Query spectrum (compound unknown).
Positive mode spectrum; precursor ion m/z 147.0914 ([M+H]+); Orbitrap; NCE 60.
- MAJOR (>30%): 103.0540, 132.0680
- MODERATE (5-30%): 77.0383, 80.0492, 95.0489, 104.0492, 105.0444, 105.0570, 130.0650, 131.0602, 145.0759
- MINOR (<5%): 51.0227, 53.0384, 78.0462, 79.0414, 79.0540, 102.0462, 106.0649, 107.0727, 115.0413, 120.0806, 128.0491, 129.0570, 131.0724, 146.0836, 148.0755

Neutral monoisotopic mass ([M+H]+): 147.0914 - 1.0073 = 146.0841 Da
Tolerance 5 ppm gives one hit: C9H10N2, mass error -1.9 ppm, RDBE 6.
Product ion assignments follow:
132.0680 C8H8N2+, loss of a methyl radical (CH3)
131.0724 C9H9N+, loss of H2N
131.0602 C8H7N2+, loss of CH4
130.0650 C9H8N+, loss of ammonia (H3N)
77.0383 C6H5+, loss of C3H6N2; phenyl
The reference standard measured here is 5-Amino-2-methylindole, C9H10N2, Cc1cc2cc(N)ccc2[nH]1.
